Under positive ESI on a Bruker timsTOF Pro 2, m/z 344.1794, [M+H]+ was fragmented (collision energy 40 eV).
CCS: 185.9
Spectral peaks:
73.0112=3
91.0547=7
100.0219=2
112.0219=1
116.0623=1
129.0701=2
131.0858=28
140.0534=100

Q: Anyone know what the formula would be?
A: C19H25N3OS
Q: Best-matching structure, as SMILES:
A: Cc1csc(C(C)(C)NCC(=O)NC(c2ccccc2)C2CC2)n1
